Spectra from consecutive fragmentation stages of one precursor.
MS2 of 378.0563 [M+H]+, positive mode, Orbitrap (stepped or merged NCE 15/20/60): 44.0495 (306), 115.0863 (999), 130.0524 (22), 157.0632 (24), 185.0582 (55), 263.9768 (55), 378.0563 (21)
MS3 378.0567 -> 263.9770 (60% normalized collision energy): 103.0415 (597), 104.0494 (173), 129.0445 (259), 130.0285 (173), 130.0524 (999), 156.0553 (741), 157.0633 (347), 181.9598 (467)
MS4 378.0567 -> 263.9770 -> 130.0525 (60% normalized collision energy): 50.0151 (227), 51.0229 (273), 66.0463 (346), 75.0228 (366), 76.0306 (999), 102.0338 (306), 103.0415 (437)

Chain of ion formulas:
C15H17BrN5O2+ -(C5H10N2O)-> C10H7BrN3O+
formula: C15H16BrN5O2
smiles: CN1CCC(NC(=O)Nc2cnn(-c3ccccc3Br)c2)C1=O
